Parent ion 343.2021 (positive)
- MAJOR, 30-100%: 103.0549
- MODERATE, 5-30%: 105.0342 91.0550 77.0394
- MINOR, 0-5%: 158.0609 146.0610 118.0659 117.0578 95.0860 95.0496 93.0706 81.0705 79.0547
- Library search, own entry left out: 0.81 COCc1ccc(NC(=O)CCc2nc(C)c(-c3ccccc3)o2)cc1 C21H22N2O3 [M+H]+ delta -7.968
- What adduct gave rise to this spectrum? [M+H]+
- What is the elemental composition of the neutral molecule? C20H26N2O3
- Telltale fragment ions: 77.0394 = phenyl
- In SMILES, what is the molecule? CCOC1CC(NCc2ncc(-c3ccccc3)o2)C12CCOCC2
- Which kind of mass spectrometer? Bruker timsTOF Pro 2
- Energy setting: 60 eV
- Collision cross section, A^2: 189.4
